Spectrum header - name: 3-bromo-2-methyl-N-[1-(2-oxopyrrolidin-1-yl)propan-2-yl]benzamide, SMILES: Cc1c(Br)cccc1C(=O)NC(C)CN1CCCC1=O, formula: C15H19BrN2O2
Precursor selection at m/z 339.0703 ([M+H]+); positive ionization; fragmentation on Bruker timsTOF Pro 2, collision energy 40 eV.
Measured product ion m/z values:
    196.9606;100
    168.9653;59
    126.0922;10
    125.1080;9
    90.0468;4
    89.0394;2
Ion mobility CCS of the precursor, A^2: 172.2
